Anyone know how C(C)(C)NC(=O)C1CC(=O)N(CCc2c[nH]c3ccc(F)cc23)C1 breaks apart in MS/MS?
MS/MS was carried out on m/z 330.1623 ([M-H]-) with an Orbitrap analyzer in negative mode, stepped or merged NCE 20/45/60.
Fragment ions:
mz,intensity,formula
41.9980,13,CNO-
98.0243,4,C4H4NO2-
112.0764,12,C6H10NO-
140.0712,77,C7H10NO2-
160.0561,11,C10H7FN-
169.0974,37,C8H13N2O2-
177.0827,3,C10H10FN2-
189.0825,3,C11H10FN2-
330.1615,100,C18H21FN3O2-
